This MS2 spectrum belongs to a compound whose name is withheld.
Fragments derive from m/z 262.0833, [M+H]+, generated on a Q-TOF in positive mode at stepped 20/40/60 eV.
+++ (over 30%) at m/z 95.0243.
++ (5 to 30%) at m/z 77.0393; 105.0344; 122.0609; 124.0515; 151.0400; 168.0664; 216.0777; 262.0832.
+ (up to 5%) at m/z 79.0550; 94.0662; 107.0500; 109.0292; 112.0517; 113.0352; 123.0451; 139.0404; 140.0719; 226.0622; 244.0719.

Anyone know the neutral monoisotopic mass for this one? 261.0750. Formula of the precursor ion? C12H12N3O4+. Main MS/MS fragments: 216.0777 C11H10N3O2+, 168.0664 C8H10NO3+, 151.0400 C8H7O3+, 124.0515 C5H6N3O+, 122.0609 C7H8NO+, 105.0344 C7H5O+, 95.0243 C4H3N2O+, 77.0393 C6H5+. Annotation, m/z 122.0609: C7H8NO+. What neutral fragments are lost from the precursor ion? CH2O2 (formic acid (or H2O + CO)) to 216.0777. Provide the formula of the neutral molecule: C12H11N3O4. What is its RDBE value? 9. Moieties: carboxylic acid, amide, furan, imidazole. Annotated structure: c1nc[nH]c1C(=O)N1CCc2occc2C1C(=O)O.
